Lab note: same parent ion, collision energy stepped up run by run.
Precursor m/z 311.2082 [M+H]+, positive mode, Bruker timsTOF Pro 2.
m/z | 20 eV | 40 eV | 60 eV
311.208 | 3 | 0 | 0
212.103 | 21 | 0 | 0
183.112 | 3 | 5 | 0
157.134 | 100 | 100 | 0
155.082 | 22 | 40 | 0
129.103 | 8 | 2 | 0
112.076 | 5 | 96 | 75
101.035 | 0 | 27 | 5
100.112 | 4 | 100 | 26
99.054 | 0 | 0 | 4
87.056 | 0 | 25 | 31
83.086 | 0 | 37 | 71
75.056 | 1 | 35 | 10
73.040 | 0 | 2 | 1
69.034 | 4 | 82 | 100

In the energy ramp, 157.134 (C8H17N2O+) starts as the base peak and 69.034 (C4H5O+) ends as it.
fragments: 212.103 C9H14N3O3+; 157.134 C8H17N2O+; 155.082 C7H11N2O2+; 112.076 C6H10NO+; 101.035 C3H5N2O2+; 100.112 C6H14N+; 87.056 C3H7N2O+; 83.086 C6H11+
formula: C15H26N4O3
smiles: O=C(CNC(=O)NCCNC(=O)C1CC1)NC1CCCCC1
